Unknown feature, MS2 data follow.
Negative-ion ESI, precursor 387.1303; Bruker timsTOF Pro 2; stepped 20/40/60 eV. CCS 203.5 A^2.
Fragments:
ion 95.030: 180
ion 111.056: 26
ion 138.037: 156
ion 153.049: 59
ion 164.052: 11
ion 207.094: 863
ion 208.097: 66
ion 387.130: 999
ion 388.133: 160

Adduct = [M-H]-
Precursor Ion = C19H20FN4O2S-
Formula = C19H21FN4O2S
Groups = amide, urea, benzene ring, piperazine, thiazole, aryl fluoride
Smiles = N1(C(=O)Nc2nc3c(s2)CCCC3)CCN(C(=O)c2ccc(F)cc2)CC1
Name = 4-(4-fluorobenzoyl)-N-(4,5,6,7-tetrahydro-1,3-benzothiazol-2-yl)piperazine-1-carboxamide
